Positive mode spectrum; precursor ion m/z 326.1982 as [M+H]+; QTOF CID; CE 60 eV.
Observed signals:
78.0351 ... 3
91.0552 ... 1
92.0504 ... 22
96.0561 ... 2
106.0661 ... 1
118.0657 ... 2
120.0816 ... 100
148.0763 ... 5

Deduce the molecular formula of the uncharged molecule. C18H23N5O
Resolved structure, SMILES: O=C(CCCc1ccccn1)N1CCC(Nc2cccnn2)CC1
